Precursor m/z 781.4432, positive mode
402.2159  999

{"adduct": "[2M+Na]+", "formula": "C23H29N3O2", "fragments": "402.2159 C23H29N3NaO2+", "instrument": "Bruker timsTOF Pro 2", "collision_energy": "60 eV", "ccs": "277.5"}
